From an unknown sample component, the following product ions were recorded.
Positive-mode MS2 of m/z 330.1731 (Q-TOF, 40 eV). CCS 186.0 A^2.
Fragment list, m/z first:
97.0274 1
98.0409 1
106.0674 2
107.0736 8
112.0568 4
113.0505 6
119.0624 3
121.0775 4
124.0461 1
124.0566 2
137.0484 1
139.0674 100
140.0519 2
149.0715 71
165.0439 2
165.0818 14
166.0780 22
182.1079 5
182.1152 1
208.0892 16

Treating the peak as [M+H]+ leaves a neutral of 330.1731 - 1.0073 = 329.1658 Da.
Accurate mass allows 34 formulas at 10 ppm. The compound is C17H20FN5O (+1.9 ppm, 10 rings plus double bonds).
Peak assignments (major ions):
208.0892 C10H11FN3O+, loss of C7H10N2
166.0780 C8H9FN3+, loss of C9H12N2O
165.0818 C9H10FN2+, loss of C8H11N3O
149.0715 C8H9N2O+, loss of C9H12FN3
139.0674 C7H8FN2+, loss of C10H13N3O
Verdict: Cc1cnccc1CNC(=O)N1CCN(c2ncccc2F)CC1 (formula C17H20FN5O).
